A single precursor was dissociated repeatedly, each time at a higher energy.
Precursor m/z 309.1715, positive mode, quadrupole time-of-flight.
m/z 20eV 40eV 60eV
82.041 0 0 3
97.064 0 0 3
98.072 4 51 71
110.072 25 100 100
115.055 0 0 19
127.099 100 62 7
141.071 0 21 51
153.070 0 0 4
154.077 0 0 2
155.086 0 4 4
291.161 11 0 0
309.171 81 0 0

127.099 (C5H11N4+) rules the low-energy spectrum, and 110.072 (C5H8N3+) rules the high-energy one.
Ion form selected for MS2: [M+H]+. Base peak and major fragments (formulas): 291.161 C18H19N4+; 141.071 C11H9+; 127.099 C5H11N4+; 110.072 C5H8N3+; 98.072 C4H8N3+. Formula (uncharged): C18H20N4O. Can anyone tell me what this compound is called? N-[2-(4-methyl-4H-1,2,4-triazol-3-yl)ethyl]-3-(naphthalen-2-yl)propanamide. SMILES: Cn1cnnc1CCNC(=O)CCc1ccc2ccccc2c1.
